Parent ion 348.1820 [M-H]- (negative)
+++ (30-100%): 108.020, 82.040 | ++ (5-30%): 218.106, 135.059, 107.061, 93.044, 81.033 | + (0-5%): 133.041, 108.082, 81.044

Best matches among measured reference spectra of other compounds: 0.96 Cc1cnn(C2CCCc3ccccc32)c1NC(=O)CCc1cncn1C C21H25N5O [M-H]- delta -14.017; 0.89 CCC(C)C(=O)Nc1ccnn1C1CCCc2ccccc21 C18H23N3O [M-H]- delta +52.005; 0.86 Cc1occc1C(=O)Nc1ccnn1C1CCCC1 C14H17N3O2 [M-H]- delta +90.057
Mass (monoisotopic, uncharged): 349.1903
Which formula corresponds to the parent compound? C20H23N5O
Identify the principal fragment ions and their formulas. 218.106 C10H12N5O-; 108.020 C4H2N3O-; 107.061 C6H7N2-; 93.044 C5H5N2-; 82.040 C3H4N3-
Substance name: 3-(1-methyl-1H-imidazol-5-yl)-N-[1-(1,2,3,4-tetrahydronaphthalen-1-yl)-1H-pyrazol-5-yl]propanamide
Assigned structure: Cn1cncc1CCC(=O)Nc1ccnn1C1CCCc2ccccc21
MS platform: Bruker timsTOF Pro 2
Collision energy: 60 eV
CCS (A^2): 207.8
